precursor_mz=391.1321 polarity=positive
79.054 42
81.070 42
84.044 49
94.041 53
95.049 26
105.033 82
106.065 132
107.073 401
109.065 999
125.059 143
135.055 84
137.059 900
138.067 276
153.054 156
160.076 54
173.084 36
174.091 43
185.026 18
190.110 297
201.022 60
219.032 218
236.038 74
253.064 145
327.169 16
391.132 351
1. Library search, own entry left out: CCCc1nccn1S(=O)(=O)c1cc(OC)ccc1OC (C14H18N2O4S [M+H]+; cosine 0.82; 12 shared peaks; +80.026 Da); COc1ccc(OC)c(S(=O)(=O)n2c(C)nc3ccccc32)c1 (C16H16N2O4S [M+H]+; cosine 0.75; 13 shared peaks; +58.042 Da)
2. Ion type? [M+H]+
3. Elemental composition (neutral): C19H22N2O5S
4. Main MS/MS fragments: 253.064 C11H13N2O3S+, 190.110 C11H14N2O+, 138.067 C8H10O2+, 137.059 C8H9O2+, 125.059 C7H9O2+, 109.065 C7H9O+, 107.073 C7H9N+, 106.065 C7H8N+
5. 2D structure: C1C(=O)N(c2ccccc2)CC1CNS(=O)(=O)c1cc(OC)ccc1OC
6. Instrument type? Orbitrap ID-X
7. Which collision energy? NCE 30
